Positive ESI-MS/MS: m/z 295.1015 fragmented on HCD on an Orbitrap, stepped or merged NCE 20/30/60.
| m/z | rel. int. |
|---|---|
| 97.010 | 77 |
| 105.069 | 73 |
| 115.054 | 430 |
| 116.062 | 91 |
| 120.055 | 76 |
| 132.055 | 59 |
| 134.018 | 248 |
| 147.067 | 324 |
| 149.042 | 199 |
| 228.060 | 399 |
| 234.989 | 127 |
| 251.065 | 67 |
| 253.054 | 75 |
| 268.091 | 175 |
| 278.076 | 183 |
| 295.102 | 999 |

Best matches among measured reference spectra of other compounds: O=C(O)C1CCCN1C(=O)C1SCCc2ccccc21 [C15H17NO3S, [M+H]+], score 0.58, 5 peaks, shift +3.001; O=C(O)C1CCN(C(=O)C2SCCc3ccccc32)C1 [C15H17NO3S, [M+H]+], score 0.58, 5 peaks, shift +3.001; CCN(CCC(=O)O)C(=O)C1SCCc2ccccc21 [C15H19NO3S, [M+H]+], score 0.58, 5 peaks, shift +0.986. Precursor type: [M+H-H2O]+. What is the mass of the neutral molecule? 312.1045. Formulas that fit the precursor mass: C16H16N4OS (+1.0 ppm), C15H18ClFN2O2 (+2.3 ppm), C14H21N2O2PS (-4.3 ppm); 24 CHNOPSFCl formulas within 5 ppm. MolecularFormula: C16H16N4OS. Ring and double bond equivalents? 11. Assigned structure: OC(CNc1ncnc2ncccc12)(c1cccs1)C1CC1.
